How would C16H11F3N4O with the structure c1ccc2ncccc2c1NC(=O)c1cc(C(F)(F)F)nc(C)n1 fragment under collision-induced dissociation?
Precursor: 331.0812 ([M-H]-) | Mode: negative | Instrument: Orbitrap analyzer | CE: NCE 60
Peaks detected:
50.003:9 68.996:6 91.030:8 100.000:100 120.007:56 134.022:19 161.033:29 169.041:7
